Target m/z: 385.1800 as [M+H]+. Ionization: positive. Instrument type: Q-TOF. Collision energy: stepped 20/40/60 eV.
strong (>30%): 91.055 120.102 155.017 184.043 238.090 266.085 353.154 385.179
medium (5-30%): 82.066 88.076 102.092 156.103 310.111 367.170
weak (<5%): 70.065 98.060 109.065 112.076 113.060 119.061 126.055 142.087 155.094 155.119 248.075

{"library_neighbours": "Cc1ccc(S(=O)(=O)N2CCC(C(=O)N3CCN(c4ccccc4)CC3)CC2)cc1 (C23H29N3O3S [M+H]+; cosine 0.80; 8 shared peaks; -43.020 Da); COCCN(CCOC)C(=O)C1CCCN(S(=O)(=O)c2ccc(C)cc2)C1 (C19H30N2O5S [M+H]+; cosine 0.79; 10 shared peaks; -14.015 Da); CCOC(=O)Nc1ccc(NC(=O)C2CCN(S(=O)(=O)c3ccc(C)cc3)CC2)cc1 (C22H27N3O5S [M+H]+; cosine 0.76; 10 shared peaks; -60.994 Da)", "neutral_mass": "384.1719", "formula": "C18H28N2O5S", "name": "N-(2-hydroxyethyl)-N-(2-methoxyethyl)-1-(4-methylbenzenesulfonyl)piperidine-4-carboxamide", "smiles": "O=S(=O)(c1ccc(C)cc1)N1CCC(C(=O)N(CCO)CCOC)CC1"}
